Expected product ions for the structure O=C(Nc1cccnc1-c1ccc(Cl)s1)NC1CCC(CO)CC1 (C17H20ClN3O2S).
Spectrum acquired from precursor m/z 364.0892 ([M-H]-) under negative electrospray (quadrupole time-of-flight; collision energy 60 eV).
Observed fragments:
           mz    norm. int.    assignment
       81.976             6
      141.046            50
      172.010           100      C9H4N2S-
      173.018            78      C9H5N2S-
CCS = 186.4
